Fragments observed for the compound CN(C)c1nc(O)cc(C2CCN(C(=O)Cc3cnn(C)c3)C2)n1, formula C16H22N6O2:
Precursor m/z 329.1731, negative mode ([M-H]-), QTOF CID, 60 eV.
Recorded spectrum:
Large (over 30%) | 164.0829
Medium (5 to 30%) | 121.0403	178.0986	205.1092	207.1250
Small (up to 5%) | 135.0562	151.0754	152.0833	162.0672
CCS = 189.3
